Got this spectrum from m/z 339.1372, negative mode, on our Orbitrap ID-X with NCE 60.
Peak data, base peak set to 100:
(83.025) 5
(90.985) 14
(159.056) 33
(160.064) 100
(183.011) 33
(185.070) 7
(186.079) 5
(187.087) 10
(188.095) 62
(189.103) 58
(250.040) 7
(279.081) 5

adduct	[M-H]-
formula	C16H24N2O4S
fragments	189.103 C11H13N2O-; 188.095 C11H12N2O-; 160.064 C9H8N2O-
smiles	CCN1C(=O)CCc2cc(NS(=O)(=O)CCOC(C)C)ccc21
